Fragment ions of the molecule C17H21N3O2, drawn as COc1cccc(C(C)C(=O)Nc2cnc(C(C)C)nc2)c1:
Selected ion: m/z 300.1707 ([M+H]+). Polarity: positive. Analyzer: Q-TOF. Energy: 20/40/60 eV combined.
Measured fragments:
[105.070, 8] = C8H9+
[122.072, 15] = C6H8N3+
[123.079, 18] = C8H11O+
[135.081, 12] = C9H11O+
[138.103, 37] = C7H12N3+
[164.082, 28] = C8H10N3O+
[300.171, 100] = C17H22N3O2+
CCS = 180.6
